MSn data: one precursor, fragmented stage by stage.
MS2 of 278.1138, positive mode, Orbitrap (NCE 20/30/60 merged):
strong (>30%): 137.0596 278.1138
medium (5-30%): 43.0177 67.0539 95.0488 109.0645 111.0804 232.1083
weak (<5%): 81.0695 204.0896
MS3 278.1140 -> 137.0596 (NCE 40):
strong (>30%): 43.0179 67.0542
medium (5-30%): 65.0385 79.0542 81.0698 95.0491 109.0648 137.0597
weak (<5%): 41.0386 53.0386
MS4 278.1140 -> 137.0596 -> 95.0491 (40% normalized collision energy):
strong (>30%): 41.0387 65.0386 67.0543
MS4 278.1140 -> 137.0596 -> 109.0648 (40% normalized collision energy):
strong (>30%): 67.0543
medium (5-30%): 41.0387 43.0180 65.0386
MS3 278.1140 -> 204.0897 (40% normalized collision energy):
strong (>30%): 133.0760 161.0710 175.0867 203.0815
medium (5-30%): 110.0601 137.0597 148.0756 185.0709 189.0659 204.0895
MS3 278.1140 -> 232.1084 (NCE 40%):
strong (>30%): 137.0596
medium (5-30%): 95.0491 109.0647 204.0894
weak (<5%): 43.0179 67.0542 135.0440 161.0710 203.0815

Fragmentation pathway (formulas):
C13H16N3O4+ -(C5H7N3O2)-> C8H9O2+ -(C2H2O)-> C6H7O+
C13H16N3O4+ -(C5H7N3O2)-> C8H9O2+ -(CO)-> C7H9O+
C13H16N3O4+ -(CH2O2)-> C12H14N3O2+
adduct: [M+H]+
formula: C13H15N3O4
smiles: Cc1oc(C)c(C(=O)Nc2cnn(CC(=O)O)c2)c1C
